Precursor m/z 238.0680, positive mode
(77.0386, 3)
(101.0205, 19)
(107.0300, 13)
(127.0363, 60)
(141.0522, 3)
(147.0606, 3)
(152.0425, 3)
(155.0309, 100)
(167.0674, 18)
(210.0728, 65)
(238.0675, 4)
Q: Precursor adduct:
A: [M+H-H2O]+
Q: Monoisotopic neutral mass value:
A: 255.0707
Q: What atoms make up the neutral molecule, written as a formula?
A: C12H11F2NO3
Q: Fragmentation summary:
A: 210.0728 C11H10F2NO+, 155.0309 C8H5F2O+, 127.0363 C7H5F2+
Q: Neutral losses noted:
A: CO (carbon monoxide) to 210.0728
Q: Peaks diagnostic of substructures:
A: 77.0386 = phenyl
Q: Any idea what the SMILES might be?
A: Cc1cc(F)c(C(=O)NC2(C(=O)O)CC2)cc1F
Q: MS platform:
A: Bruker timsTOF Pro 2
Q: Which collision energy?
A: 20/40/60 eV combined
Q: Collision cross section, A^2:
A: 145.8
